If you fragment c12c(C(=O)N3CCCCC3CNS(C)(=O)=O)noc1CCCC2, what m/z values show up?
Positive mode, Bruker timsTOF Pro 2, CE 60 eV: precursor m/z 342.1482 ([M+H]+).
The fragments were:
strong (>30%): 150.0558 [C8H8NO2+] 141.1028 [C7H13N2O+] 96.0817 [C6H10N+]
medium (5-30%): 247.1455 [C14H19N2O2+] 139.0874 [C7H11N2O+] 134.0606 [C8H8NO+] 124.0764 [C7H10NO+] 122.0607 [C7H8NO+] 98.0972 [C6H12N+] 94.0658 [C6H8N+] 93.0577 [C6H7N+] 84.0824 [C5H10N+] 82.0299 [C4H4NO+] 81.0708 [C6H9+] 80.0502 [C5H6N+] 80.0142 [C4H2NO+] 79.0554 [C6H7+] 78.0347 [C5H4N+] 77.0396 [C6H5+]
weak (<5%): 106.0660 [C7H8N+]
